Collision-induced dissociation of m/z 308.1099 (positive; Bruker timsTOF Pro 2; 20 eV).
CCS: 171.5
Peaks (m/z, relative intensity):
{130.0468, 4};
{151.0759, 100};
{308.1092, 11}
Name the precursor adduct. [M+H]+
Mass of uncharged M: 307.1020
Based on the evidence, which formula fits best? C16H15F2NO3
Key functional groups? amide, methoxy, benzene ring, aryl fluoride
Name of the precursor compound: N-(2,4-difluorophenyl)-2-(3,4-dimethoxyphenyl)acetamide
Please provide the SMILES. COc1ccc(CC(=O)Nc2ccc(F)cc2F)cc1OC
